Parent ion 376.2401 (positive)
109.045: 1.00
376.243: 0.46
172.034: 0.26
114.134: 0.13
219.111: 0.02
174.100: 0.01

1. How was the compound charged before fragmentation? [M+H]+
2. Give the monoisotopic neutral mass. 375.2322
3. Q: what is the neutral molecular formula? C21H30FN3O2
4. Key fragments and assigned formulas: 109.045 C7H6F+
5. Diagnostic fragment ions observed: 109.045 = fluorobenzyl
6. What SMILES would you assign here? CC(=O)N1CCC(NC(=O)CN2CCCC(c3ccc(F)cc3)CC2)CC1
7. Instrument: Bruker timsTOF Pro 2
8. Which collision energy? 20/40/60 eV combined
9. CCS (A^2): 259.6
